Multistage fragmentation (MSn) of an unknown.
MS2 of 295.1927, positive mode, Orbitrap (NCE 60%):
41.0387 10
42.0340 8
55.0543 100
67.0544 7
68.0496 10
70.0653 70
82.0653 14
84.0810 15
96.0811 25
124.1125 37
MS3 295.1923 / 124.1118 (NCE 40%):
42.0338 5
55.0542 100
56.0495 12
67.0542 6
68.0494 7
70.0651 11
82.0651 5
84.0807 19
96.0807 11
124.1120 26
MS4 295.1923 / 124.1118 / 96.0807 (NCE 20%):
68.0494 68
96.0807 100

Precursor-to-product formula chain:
C18H23N4+, minus C10H9N3 gives C8H14N+, minus C2H4 gives C6H10N+
ADDUCT	[M+H]+
FORMULA	C18H22N4
SMILES	c1ccc(-c2cnc(NC3CCN(C4CC4)CC3)cn2)cc1
NAME	N-(1-cyclopropylpiperidin-4-yl)-5-phenylpyrazin-2-amine
